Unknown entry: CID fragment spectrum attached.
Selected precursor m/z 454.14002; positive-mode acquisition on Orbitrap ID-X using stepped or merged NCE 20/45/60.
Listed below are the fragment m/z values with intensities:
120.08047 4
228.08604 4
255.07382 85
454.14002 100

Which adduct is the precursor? [M+Na]+
Which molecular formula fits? C21H25N3O5S
Structure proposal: CC(C(=O)Nc1ccccc1C(=O)N1CCOCC1)N(c1ccccc1)S(C)(=O)=O
